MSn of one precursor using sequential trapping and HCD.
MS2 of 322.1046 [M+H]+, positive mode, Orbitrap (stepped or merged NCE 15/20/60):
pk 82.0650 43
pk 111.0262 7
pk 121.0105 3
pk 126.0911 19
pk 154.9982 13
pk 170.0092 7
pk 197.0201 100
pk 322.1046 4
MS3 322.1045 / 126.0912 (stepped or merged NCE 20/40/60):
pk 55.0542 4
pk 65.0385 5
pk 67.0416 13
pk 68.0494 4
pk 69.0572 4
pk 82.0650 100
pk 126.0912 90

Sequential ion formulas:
C15H20N3OS2+, minus C8H8N2S2 gives C7H12NO+
MolecularFormula:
C15H19N3OS2
Any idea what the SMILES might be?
C1CNCC1CCC(=O)Nc1nc(-c2ccc(C)s2)cs1
